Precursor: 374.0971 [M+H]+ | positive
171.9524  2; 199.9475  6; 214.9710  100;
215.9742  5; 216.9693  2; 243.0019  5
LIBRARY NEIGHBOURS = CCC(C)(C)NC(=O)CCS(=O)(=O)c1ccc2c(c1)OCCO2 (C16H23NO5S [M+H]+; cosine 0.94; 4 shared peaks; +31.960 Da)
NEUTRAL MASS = 373.0889
FORMULA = C16H24BrNO4
FRAGMENTS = 243.0019 C10H12BrO2+; 214.9710 C8H8BrO2+; 199.9475 C7H5BrO2+
GROUPS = alcohol, methoxy, secondary amine, benzene ring, aryl bromide
SMILES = CCOc1c(Br)cc(CNCC2(O)CCOCC2)cc1OC
INSTRUMENT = Bruker timsTOF Pro 2
COLLISION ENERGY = 40 eV
CCS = 184.3
